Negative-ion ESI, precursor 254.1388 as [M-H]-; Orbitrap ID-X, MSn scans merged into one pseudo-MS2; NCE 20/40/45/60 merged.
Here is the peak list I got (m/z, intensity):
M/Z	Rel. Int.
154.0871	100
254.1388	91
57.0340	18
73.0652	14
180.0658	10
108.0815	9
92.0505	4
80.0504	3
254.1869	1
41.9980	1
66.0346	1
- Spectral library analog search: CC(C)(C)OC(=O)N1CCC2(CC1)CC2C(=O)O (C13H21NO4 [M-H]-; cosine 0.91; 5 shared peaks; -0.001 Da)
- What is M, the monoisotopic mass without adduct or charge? 255.1471
- Candidate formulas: C7H22N5O3P (+0.2 ppm), C8H22ClN5O2 (-0.5 ppm), C14H22FNS (+1.5 ppm), C13H21NO4 (-3.8 ppm); 5 CHNOPSFCl formulas within 5 ppm
- Formula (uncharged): C13H21NO4
- Major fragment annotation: 154.0871 C8H12NO2-; 73.0652 C4H9O-; 57.0340 C3H5O-
- Tentative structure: CC1(C)C2CN(C(=O)OC(C)(C)C)C(C(=O)O)C21
